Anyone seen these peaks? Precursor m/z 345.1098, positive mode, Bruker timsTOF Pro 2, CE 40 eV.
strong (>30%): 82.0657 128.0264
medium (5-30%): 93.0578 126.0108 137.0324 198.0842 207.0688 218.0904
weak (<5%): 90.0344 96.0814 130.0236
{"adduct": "[M+H]+", "precursor_ion": "C15H17ClF3N4+", "formula": "C15H16ClF3N4", "rdbe": "8", "groups": "tertiary amine; pyridine; piperidine; imidazole; trifluoromethyl; aryl chloride", "smiles": "FC(F)(F)c1cnc(C2CCN(Cc3cncc(Cl)c3)CC2)[nH]1"}
